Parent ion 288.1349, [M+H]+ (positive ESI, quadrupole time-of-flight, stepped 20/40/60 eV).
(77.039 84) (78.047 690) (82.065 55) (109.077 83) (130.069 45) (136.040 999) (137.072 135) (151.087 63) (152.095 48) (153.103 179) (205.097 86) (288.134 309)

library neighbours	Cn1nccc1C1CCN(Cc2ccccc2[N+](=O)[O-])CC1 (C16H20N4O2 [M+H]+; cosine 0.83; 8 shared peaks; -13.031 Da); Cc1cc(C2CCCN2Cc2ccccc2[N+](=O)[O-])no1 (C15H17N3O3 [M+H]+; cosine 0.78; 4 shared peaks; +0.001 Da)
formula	C15H17N3O3
smiles	Cc1cc(CN(Cc2ccccc2[N+](=O)[O-])C2CC2)no1
